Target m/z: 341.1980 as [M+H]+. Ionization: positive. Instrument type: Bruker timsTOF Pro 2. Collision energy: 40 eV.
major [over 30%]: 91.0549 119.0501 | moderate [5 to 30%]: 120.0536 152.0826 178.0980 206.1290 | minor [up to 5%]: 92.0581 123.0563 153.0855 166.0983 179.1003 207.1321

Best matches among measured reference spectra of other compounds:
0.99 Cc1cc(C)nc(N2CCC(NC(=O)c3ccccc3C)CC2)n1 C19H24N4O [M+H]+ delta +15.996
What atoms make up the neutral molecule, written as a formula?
C19H24N4O2
Inferred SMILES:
COc1cc(C)nc(N2CCC(NC(=O)c3ccccc3C)CC2)n1
